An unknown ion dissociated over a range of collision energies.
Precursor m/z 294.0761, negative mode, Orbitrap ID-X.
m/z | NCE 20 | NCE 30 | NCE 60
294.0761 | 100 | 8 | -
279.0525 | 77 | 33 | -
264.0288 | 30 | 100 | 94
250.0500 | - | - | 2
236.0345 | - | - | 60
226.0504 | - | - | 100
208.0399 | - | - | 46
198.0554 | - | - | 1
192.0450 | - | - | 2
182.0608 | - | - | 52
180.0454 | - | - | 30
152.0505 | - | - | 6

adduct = [M-H]-
fragments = 279.0525 C16H9NO4-, 264.0288 C15H6NO4-, 236.0345 C14H6NO3-
formula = C17H13NO4
class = Aristolactams
name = Piperolactam D
smiles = COc1c(OC)c(O)c2c3c(cc4ccccc42)NC(=O)c13
reported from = Piper kadsura, Piper caninum and others
